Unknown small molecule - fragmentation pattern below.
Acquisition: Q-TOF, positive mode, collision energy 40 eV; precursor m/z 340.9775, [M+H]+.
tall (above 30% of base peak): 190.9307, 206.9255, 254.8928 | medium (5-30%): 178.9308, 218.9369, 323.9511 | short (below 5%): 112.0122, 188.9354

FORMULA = C10H11BrF2N2O2S
GROUPS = primary amine, sulfonamide, benzene ring, pyrrolidine, aryl fluoride, aryl bromide
NAME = 1-(5-bromo-2,4-difluorobenzenesulfonyl)pyrrolidin-3-amine
SMILES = NC1CCN(S(=O)(=O)c2cc(Br)c(F)cc2F)C1
